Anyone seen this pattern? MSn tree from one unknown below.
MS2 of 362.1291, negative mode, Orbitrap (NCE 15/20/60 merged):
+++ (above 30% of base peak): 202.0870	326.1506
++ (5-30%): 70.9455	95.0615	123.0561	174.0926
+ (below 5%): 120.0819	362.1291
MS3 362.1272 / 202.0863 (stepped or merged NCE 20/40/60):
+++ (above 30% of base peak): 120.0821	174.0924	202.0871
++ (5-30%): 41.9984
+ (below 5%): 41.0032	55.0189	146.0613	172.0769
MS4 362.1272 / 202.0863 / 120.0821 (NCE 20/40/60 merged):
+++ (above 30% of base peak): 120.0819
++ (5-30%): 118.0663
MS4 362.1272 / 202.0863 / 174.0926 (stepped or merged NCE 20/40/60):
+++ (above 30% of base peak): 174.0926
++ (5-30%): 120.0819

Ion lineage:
C18H21ClN3O3-, minus C6H9ClN2O gives C12H12NO2-, minus C4H2O2 gives C8H10N-
C18H21ClN3O3-, minus C6H9ClN2O gives C12H12NO2-, minus CO gives C11H12NO-
1. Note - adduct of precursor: [M+Cl]-
2. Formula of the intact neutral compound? C18H21N3O3
3. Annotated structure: CC(=NNC(=O)CCC(=O)Nc1ccc(C)c(C)c1)c1ccco1
